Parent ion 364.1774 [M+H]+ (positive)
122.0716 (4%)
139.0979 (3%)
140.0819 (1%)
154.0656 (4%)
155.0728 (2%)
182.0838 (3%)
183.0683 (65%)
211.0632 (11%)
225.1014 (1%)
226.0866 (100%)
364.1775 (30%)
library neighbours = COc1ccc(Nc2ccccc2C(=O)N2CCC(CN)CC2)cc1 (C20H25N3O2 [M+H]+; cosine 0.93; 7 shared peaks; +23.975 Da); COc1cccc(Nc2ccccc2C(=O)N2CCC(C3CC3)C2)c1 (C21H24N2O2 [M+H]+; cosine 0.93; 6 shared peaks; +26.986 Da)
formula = C20H21N5O2
precursor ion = C20H22N5O2+
fragments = 226.0866 C14H12NO2+, 211.0632 C11H7N4O+, 183.0683 C10H7N4+, 154.0656 C11H8N+, 139.0979 C6H11N4+, 122.0716 C6H8N3+
smiles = COc1cccc(Nc2ccccc2C(=O)NC2CCc3ncnn3C2)c1
instrument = Bruker timsTOF Pro 2
collision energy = 20/40/60 eV combined
ccs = 178.3
